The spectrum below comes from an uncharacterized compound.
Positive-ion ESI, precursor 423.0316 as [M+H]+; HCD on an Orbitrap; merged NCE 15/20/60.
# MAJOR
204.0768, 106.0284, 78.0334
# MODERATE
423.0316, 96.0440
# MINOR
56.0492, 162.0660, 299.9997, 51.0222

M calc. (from [M+H]+): 423.0316 - 1.0073 = 422.0243 Da
Allowing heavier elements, C16H15IN4O2 fits at +0.8 ppm (RDBE 11).
What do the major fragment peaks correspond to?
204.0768 C10H10N3O2+, loss of C6H6IN
106.0284 C6H4NO+, loss of C10H12IN3O
78.0334 C5H4N+, loss of C11H12IN3O2
Fragments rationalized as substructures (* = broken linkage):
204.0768 *C(=O)CC(C)=NNC(=O)c1cccnc1
106.0284 *C(=O)c1cccnc1
78.0334 *c1cccnc1
It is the C16H15IN4O2 compound drawn as CC(CC(=O)Nc1ccc(I)cc1)=NNC(=O)c1cccnc1.
